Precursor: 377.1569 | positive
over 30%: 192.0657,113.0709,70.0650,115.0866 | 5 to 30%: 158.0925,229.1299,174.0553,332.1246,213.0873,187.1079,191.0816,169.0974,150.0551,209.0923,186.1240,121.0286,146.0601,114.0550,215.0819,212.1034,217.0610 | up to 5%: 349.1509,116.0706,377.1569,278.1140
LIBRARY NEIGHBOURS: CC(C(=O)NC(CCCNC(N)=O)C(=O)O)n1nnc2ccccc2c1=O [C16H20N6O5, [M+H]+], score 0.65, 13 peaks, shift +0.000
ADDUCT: [M+H]+
NEUTRAL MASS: 376.1495
FORMULA: C16H20N6O5
PRECURSOR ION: C16H21N6O5+
SMILES: N(CCCC(NC(=O)CCn1nnc2ccccc2c1=O)C(=O)O)C(N)=O
INSTRUMENT: Orbitrap ID-X
COLLISION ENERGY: NCE 15
